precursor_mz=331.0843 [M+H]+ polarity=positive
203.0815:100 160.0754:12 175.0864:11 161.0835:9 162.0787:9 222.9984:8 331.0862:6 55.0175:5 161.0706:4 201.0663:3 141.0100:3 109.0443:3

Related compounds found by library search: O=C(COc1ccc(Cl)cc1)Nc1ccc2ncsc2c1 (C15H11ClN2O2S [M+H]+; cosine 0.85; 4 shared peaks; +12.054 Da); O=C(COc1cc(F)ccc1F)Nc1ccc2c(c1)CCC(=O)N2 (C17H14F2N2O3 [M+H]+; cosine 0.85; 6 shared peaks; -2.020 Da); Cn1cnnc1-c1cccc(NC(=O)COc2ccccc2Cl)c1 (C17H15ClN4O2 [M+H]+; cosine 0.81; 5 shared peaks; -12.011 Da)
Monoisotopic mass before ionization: 330.0771
Which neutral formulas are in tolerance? C16H15N2O4P (+0.2 ppm), C17H15ClN2O3 (-0.3 ppm), C8H16F5N2O4P (+0.7 ppm), C11H18F3N2O2PS (-2.6 ppm); 39 CHNOPSFCl formulas within 5 ppm
Suggest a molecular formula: C17H15ClN2O3
Fragmentation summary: 203.0815 C11H11N2O2+; 175.0864 C10H11N2O+; 162.0787 C9H10N2O+; 160.0754 C10H10NO+; 55.0175 C3H3O+
double_bond_equivalents: 11
Canonical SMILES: O=C(COc1ccc(Cl)cc1)Nc1ccc2c(c1)CCC(=O)N2
Instrument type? Orbitrap ID-X
Collision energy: NCE 45
